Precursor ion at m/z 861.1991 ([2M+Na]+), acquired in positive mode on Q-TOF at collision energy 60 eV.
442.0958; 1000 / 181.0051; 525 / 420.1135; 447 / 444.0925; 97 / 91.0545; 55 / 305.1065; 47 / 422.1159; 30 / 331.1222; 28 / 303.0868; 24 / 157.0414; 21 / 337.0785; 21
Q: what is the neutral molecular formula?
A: C21H17N5O3S
Q: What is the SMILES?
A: O=C1NCCC1Sc1nnc(-c2nn(Cc3ccccc3)c(=O)c3ccccc23)o1
Q: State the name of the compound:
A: 2-benzyl-4-{5-[(2-oxopyrrolidin-3-yl)sulfanyl]-1,3,4-oxadiazol-2-yl}-1,2-dihydrophthalazin-1-one
